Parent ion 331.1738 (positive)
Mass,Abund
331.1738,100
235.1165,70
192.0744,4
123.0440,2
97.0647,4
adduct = [M+H]+
formula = C15H21F3N4O
precursor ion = C15H22F3N4O+
fragments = 235.1165 C9H14F3N4+; 192.0744 C7H9F3N3+; 97.0647 C6H9O+
groups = amide; trifluoromethyl
smiles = CN(Cc1nnc2n1CC(C(F)(F)F)CC2)C(=O)C1CC1(C)C
instrument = Orbitrap ID-X
collision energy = 20% (normalized)
